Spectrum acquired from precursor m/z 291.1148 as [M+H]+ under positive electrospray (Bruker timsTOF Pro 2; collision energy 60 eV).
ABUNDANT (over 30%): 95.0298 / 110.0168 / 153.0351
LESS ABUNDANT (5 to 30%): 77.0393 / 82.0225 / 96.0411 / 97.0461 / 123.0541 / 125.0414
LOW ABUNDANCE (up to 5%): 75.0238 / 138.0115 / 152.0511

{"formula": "C15H15FN2O3", "smiles": "COc1ccc(C(=O)Nc2ccc(OC)nc2C)c(F)c1"}
